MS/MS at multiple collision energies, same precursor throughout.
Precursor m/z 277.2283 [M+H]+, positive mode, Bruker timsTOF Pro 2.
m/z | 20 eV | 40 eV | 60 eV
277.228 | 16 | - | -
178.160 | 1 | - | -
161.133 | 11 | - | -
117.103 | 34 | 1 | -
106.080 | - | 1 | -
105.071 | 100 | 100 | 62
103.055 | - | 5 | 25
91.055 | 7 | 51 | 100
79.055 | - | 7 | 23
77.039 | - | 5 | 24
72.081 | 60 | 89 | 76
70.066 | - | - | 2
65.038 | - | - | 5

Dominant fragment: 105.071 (C8H9+) at low energy, 91.055 (C7H7+) at high energy.
Fragments: 161.133 C12H17+; 117.103 C5H13N2O+; 105.071 C8H9+; 103.055 C8H7+; 91.055 C7H7+; 79.055 C6H7+; 77.039 C6H5+; 72.081 C4H10N+
Formula: C17H28N2O
Smiles: CCC(NC)C(=O)NC(CC(C)(C)C)c1ccccc1
